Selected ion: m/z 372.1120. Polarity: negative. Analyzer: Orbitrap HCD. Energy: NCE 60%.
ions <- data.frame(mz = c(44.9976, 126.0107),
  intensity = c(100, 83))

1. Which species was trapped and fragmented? [M+HCOO]-
2. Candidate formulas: C18H18ClN3O (-0.1 ppm), C10H20Cl2FN7 (-1.0 ppm), C8H16ClF2N9O (+1.1 ppm); 22 CHNOPSFCl formulas within 5 ppm
3. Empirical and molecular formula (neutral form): C18H18ClN3O
4. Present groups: urea, benzene ring, indole, aryl chloride
5. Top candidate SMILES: Cc1cc2cc(CNC(=O)Nc3ccc(Cl)cc3)ccc2n1C
